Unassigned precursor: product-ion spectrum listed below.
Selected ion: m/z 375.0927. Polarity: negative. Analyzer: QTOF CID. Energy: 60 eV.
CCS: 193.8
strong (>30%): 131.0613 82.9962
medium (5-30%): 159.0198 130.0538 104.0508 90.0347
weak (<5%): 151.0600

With [M-H]- as the ion type, we get M = 375.0927 + 1.0073 = 376.1000.
145 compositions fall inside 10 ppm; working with C20H16N4O2S (+1.5 ppm; RDBE 15).
Identify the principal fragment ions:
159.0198 C8H3N2O2-, loss of C12H12N2S
131.0613 C8H7N2-, loss of C12H8N2O2S
130.0538 C8H6N2-, loss of C12H9N2O2S
104.0508 C7H6N-, loss of C13H9N3O2S
90.0347 C6H4N-, loss of C14H11N3O2S
82.9962 C4H3S-, loss of C16H12N4O2
Explained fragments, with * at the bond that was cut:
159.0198 *C(=O)Nc1cccc(NC(*)=O)c1
131.0613 *c1cn2c(C)cccc2n1
130.0538 *c1cn2c(C)cccc2n1
82.9962 *c1cccs1
Best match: Cc1cccc2nc(C(=O)Nc3cccc(NC(=O)c4cccs4)c3)cn12 [C20H16N4O2S]
